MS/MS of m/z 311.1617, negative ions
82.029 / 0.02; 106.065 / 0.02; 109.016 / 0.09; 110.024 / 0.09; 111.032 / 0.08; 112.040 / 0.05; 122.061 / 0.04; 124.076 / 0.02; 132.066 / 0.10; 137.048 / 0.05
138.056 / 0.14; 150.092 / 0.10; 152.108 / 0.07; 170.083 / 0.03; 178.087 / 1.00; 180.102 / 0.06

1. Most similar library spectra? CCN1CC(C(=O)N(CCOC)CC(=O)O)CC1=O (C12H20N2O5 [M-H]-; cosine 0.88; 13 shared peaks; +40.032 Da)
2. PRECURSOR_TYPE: [M-H]-
3. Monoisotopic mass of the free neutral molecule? 312.1685
4. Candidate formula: C15H24N2O5
5. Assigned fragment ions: 180.102 C10H14NO2-, 178.087 C10H12NO2-, 152.108 C9H14NO-, 150.092 C9H12NO-, 138.056 C7H8NO2-, 137.048 C7H7NO2-, 132.066 C5H10NO3-, 110.024 C5H4NO2-
6. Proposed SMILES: COCCN(CC(=O)O)C(=O)C1CC(=O)N(C2CCCC2)C1
7. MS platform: Bruker timsTOF Pro 2
8. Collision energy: 40 eV
9. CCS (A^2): 179.5
